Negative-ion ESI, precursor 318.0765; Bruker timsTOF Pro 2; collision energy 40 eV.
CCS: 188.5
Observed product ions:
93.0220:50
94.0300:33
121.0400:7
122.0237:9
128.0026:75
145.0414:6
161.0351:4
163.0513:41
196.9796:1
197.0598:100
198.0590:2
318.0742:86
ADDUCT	[M-H]-
NEUTRAL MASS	319.0836
PRECURSOR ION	C14H13ClN5O2-
FORMULA	C14H14ClN5O2
RDBE	10
SMILES	O=C(c1ccc(=O)[nH]c1)N1CCN(c2ncc(Cl)cn2)CC1
